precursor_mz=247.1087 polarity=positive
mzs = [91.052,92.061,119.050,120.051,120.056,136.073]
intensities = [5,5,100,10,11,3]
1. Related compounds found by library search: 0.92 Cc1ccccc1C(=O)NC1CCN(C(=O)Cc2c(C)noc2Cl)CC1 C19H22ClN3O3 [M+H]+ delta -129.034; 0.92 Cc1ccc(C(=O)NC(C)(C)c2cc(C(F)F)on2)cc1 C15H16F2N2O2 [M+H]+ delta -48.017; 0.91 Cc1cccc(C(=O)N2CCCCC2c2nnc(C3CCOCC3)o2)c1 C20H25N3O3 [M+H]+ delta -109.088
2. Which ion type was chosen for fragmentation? [M+H]+
3. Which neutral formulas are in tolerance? C5H16ClFN6O2 (+2.8 ppm), C13H14N2O3 (+4.0 ppm), C7H15N6O2P (+8.2 ppm), C10H18N2O3S (-9.7 ppm); 16 CHNOPSFCl formulas within 10 ppm
4. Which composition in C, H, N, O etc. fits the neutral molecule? C13H14N2O3
5. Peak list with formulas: 119.050 C8H7O+, 92.061 C7H8+, 91.052 C7H7+
6. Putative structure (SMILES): Cc1cccc(C(=O)NC2CCC(=O)NC2=O)c1
7. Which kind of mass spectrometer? Bruker timsTOF Pro 2
8. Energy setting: 20 eV
9. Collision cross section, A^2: 154.9
